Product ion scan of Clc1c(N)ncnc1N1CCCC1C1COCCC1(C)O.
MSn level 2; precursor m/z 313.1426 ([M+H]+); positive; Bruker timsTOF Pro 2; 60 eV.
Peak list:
- S, > 30 %: 100.9906,145.0280 [C4H6ClN4+],157.0280,182.0359,197.0594
- M, 5–30 %: 79.0549 [C6H7+],118.0173,129.0091
Ion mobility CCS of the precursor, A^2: 167.9
